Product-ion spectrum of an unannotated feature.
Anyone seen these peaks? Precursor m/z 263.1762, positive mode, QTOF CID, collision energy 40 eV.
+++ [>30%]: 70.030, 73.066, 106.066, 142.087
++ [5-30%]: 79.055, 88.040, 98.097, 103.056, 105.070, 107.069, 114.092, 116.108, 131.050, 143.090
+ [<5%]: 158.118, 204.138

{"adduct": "[M+H]+", "precursor_ion": "C15H23N2O2+", "fragments": "142.087 C7H12NO2+, 131.050 C9H7O+, 116.108 C6H14NO+, 106.066 C7H8N+, 88.040 C3H6NO2+, 79.055 C6H7+, 73.066 C4H9O+, 70.030 C3H4NO+", "formula": "C15H22N2O2", "groups": "amide; primary amine; benzene ring; morpholine", "smiles": "CC1(C)CN(C(=O)CC(N)c2ccccc2)CCO1"}
